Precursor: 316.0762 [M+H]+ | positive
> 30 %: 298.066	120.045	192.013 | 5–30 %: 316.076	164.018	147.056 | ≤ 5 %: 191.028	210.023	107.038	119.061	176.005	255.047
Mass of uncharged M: 315.0678
Possible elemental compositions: C15H13N3O3S (+3.7 ppm), C7H18ClN7OS2 (-4.3 ppm), C13H15FNO5P (+5.5 ppm); 64 CHNOPSFCl formulas within 10 ppm
Predicted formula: C15H13N3O3S
Ion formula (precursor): C15H14N3O3S+
Major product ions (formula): 298.066 C15H12N3O2S+, 192.013 C9H6NO2S+, 191.028 C9H7N2OS+, 164.018 C8H6NOS+
Any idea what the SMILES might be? Cc1ccc(-c2nc(C(=O)Nc3cccn(C)c3=O)cs2)o1
Instrument: Bruker timsTOF Pro 2
Energy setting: 20/40/60 eV combined
CCS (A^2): 172.2
